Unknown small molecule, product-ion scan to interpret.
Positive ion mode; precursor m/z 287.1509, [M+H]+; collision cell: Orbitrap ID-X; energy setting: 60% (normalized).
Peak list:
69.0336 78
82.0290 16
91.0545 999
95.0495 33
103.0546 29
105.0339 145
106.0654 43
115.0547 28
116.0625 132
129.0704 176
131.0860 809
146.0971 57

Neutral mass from [M+H]+: 287.1509 - 1.0073 = 286.1436 Da.
Got 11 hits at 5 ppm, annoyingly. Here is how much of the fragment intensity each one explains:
C12H19FN4O3 -1.7 ppm, 92%
C15H18N4O2 +2.3 ppm, 100%
C13H23N2O3P -3.5 ppm, 92%
C15H26OS2 +3.9 ppm, 44%
C14H23ClN2O2 -4.1 ppm, 46%
Note: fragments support C15H18N4O2 best. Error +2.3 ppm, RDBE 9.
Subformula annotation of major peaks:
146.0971 C10H12N+, loss of C5H7N3O2
131.0860 C10H11+, loss of C5H8N4O2
129.0704 C10H9+, loss of C5H10N4O2
116.0625 C9H8+, loss of C6H11N4O2
106.0654 C7H8N+, loss of C8H11N3O2
91.0545 C7H7+, loss of C8H12N4O2; benzyl/tropylium
69.0336 C4H5O+, loss of C11H14N4O
ID: Cc1nc(CNC(=O)N2CCCC2c2ccccc2)no1  FORMULA: C15H18N4O2
